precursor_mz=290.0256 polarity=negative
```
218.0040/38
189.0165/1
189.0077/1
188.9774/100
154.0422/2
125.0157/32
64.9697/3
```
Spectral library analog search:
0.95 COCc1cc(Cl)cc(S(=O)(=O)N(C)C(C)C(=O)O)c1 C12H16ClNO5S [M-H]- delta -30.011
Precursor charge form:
[M-H]-
Formulas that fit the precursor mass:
C17H6FNO3 (-1.0 ppm), C11H14ClNO4S (-1.1 ppm), C11H12Cl2FN3O (-4.4 ppm); 28 CHNOPSFCl formulas within 5 ppm
What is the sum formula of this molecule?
C11H14ClNO4S
Assigned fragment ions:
218.0040 C8H9ClNO2S-; 188.9774 C7H6ClO2S-; 125.0157 C7H6Cl-
What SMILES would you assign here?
Cc1ccc(Cl)cc1S(=O)(=O)N(C)C(C)C(=O)O
Instrument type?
Orbitrap ID-X
Energy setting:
NCE 30
